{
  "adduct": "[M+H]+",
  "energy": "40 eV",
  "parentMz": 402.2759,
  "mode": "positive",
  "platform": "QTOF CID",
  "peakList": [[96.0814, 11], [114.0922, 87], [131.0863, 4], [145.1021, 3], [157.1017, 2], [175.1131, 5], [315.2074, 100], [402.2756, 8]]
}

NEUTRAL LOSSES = C4H9NO (morpholine) to 315.2074
FORMULA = C23H35N3O3
SMILES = Cc1ccccc1C1(C(=O)NC2CCN(CCN3CCOCC3)C2)CCOCC1
